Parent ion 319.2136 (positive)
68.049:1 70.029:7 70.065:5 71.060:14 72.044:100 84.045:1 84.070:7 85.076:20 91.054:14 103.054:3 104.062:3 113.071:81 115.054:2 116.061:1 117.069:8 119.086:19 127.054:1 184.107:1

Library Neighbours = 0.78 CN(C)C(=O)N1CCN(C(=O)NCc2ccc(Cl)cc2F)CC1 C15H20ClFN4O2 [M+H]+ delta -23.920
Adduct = [M+H]+
Candidate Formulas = C17H26N4O2 (+2.3 ppm), C12H27ClN8 (+5.0 ppm), C14H30N4O2S (-8.2 ppm), C14H27F5N2 (-9.8 ppm); 13 CHNOPSFCl formulas within 10 ppm
Formula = C17H26N4O2
Fragments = 113.071 C5H9N2O+; 85.076 C4H9N2+; 72.044 C3H6NO+
Groups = urea; benzene ring; piperazine
Smiles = Cc1cccc(CCNC(=O)N2CCN(C(=O)N(C)C)CC2)c1
Instrument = Bruker timsTOF Pro 2
Collision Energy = 60 eV
Ccs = 169.5
